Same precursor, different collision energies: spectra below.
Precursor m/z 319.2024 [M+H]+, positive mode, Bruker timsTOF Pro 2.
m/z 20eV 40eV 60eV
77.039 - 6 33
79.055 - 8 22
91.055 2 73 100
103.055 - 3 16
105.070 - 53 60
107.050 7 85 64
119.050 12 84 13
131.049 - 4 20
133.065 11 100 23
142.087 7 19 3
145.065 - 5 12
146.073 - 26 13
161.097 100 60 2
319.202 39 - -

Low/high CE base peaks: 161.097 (C11H13O+) / 91.055 (C7H7+).
1. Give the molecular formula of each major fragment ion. 161.097 C11H13O+; 146.073 C10H10O+; 145.065 C10H9O+; 142.087 C7H12NO2+; 133.065 C9H9O+; 131.049 C9H7O+; 119.050 C8H7O+; 107.050 C7H7O+
2. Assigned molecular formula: C18H26N2O3
3. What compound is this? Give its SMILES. O=C(NCc1ccccc1OC1CCC1)C1(CN)CCOCC1
